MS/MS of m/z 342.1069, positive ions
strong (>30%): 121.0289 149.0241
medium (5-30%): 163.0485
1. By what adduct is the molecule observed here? [M+H]+
2. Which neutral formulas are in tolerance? C8H14F3N9OS (+0.6 ppm), C15H14F3N3O3 (+2.6 ppm), C13H13F6N3O (+9.8 ppm); 81 CHNOPSFCl formulas within 10 ppm
3. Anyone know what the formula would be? C15H14F3N3O3
4. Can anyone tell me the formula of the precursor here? C15H15F3N3O3+
5. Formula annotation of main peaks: 163.0485 C6H6F3N2+, 149.0241 C8H5O3+, 121.0289 C7H5O2+
6. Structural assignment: CN(Cc1nccn1CC(F)(F)F)C(=O)c1ccc2c(c1)OCO2
7. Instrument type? Bruker timsTOF Pro 2
8. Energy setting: 60 eV
9. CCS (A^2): 173.8
